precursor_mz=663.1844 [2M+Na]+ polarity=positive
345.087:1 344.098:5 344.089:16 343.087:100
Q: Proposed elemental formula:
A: C16H14F2N2O3
Q: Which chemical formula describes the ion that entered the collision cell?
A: C32H28F4N4NaO6+
Q: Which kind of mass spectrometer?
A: Bruker timsTOF Pro 2
Q: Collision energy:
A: 20 eV
Q: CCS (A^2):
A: 232.5
